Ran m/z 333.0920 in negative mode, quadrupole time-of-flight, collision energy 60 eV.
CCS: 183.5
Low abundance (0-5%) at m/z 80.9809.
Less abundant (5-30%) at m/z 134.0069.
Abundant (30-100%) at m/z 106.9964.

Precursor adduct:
[M-H]-
Based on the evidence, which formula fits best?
C16H18N2O4S
Notes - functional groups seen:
carboxylic acid; amide; benzene ring; thiazole
Annotation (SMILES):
O=C(O)CCN(C(=O)c1cccc2scnc12)C1CCOCC1
